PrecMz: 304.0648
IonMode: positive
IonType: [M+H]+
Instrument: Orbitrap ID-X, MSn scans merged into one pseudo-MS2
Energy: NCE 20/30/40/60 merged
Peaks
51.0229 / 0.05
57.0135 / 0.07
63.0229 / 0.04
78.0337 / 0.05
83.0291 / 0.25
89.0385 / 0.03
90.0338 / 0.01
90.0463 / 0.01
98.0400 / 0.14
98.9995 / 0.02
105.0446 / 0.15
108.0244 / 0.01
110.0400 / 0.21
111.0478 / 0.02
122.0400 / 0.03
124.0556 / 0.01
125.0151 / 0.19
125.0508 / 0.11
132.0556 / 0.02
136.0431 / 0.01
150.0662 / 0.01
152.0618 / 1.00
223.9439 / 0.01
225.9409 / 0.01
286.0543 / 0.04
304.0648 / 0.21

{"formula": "C15H11ClFN3O", "smiles": "O=C(Cc1cccc(Cl)c1)Nc1n[nH]c2cccc(F)c12", "name": "EDJ-MED-c8e7a002-13"}
